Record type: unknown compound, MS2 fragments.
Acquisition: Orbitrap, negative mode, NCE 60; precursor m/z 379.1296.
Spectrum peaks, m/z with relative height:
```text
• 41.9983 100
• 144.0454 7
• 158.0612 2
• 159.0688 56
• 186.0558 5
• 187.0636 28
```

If [M-H]- is correct, the neutral compound is 379.1296 + 1.0073 = 380.1369 Da.
Entry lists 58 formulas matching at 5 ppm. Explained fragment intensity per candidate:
C21H20N2O5 -0.9 ppm, 100%
C16H21ClN6O3 +1.3 ppm, 100%
C15H21N6O4P +1.8 ppm, 100%
Coverage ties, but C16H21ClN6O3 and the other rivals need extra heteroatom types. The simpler C21H20N2O5 is right (-0.9 ppm; RDBE 13).
Peak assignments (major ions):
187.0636 C11H9NO2-, loss of C10H10NO3
186.0558 C11H8NO2-, loss of C10H11NO3
41.9983 CNO-, loss of C20H19NO4; cyanate
Into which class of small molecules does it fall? Benzene and substituted derivatives / Phenoxyacetic acid derivatives
It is Varespladib, C21H20N2O5; SMILES string CCc1c(C(=O)C(N)=O)c2c(OCC(=O)O)cccc2n1Cc1ccccc1.
